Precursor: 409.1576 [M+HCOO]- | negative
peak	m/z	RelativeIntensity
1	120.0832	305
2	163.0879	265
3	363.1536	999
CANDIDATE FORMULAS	C19H22F2N2O3 (-1.2 ppm), C22H21FN2O2 (+1.9 ppm), C12H25FN8S2 (-9.2 ppm), C10H18F6N8 (+9.7 ppm); 78 CHNOPSFCl formulas within 10 ppm
FORMULA	C19H22F2N2O3
FRAGMENTS	363.1536 C19H21F2N2O3-, 163.0879 C9H11N2O-
SMILES	COc1cc(CCNC(=O)Nc2ccc(C)cc2C)ccc1OC(F)F
NAME	3-{2-[4-(difluoromethoxy)-3-methoxyphenyl]ethyl}-1-(2,4-dimethylphenyl)urea
INSTRUMENT	Bruker timsTOF Pro 2
COLLISION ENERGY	20 eV
CCS	192.7
